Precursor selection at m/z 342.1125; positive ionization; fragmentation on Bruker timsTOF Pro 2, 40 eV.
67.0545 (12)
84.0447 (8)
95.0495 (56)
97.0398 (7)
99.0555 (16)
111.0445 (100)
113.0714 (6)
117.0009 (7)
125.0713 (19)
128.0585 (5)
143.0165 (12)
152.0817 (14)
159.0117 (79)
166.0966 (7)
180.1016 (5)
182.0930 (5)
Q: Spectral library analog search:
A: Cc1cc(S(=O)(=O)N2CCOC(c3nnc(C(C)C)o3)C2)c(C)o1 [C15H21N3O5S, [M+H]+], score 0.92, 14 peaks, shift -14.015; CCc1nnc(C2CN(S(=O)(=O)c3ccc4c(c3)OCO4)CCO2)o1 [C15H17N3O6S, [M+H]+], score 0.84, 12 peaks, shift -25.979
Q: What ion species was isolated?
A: [M+H]+
Q: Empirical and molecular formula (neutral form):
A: C14H19N3O5S
Q: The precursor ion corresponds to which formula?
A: C14H20N3O5S+
Q: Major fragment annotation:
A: 159.0117 C6H7O3S+; 152.0817 C7H10N3O+; 143.0165 C6H7O2S+; 125.0713 C6H9N2O+; 99.0555 C4H7N2O+; 95.0495 C6H7O+; 84.0447 C4H6NO+; 67.0545 C5H7+
Q: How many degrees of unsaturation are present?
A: 7
Q: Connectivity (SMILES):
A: CCc1nnc(C2CN(S(=O)(=O)c3cc(C)oc3C)CCO2)o1
